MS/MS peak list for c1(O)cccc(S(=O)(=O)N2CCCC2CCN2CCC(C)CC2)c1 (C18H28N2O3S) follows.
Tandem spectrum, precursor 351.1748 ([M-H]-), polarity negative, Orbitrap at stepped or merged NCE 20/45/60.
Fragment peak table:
64.9698 3 HO2S-
82.0056 3
92.0263 33 C6H4O-
95.0134 5
108.0212 10
109.0291 4
155.9882 19 C6H4O3S-
351.1729 100 C18H27N2O3S-
